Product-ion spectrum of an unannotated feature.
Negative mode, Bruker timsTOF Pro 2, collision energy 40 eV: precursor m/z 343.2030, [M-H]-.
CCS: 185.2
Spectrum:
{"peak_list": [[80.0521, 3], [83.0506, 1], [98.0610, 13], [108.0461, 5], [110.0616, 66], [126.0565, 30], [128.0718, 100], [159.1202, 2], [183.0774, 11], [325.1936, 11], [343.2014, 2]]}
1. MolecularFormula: C20H28N2O3
2. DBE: 8
3. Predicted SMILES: Cc1cccc(C2(C(=O)NCC3(C(N)=O)CCOCC3)CCCC2)c1
4. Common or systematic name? 4-({[1-(3-methylphenyl)cyclopentyl]formamido}methyl)oxane-4-carboxamide
